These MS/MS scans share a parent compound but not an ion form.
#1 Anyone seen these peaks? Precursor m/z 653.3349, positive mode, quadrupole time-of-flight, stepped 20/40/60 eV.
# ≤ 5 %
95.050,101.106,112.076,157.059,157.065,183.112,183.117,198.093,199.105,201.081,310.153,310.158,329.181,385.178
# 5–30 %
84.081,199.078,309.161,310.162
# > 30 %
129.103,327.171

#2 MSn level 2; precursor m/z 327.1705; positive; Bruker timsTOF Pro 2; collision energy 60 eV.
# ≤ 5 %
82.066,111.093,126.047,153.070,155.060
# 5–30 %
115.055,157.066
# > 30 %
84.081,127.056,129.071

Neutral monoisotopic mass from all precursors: 326.1638 from 653.3349 as [2M+H]+, 326.1632 from 327.1705 as [M+H]+.
Q: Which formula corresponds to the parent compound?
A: C19H22N2O3
Q: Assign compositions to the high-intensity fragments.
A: from the [M+H]+ precursor, 157.066 C11H9O+; 129.071 C10H9+; 127.056 C10H7+; 115.055 C9H7+; 84.081 C5H10N+
Q: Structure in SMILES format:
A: O=C(CCOc1ccc2ccccc2c1)NC1CCCCNC1=O
Q: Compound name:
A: 3-(naphthalen-2-yloxy)-N-(2-oxoazepan-3-yl)propanamide
